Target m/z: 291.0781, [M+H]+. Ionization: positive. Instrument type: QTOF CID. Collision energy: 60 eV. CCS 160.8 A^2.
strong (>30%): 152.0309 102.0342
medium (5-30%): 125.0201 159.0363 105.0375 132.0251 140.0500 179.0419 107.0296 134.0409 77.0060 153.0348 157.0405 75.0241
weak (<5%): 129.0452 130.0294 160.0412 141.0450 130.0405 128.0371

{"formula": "C12H13F3N2OS", "fragments": "179.0419 C9H5F2N2+, 152.0309 C8H4F2N+, 141.0450 C9H5N2+, 129.0452 C8H5N2+, 125.0201 C7H3F2+, 105.0375 C4H9OS+, 102.0342 C7H4N+, 77.0060 C2H5OS+", "groups": "aniline nitrogen; nitrile; benzene ring; trifluoromethyl", "smiles": "CS(=O)CCCNc1cc(C#N)ccc1C(F)(F)F"}
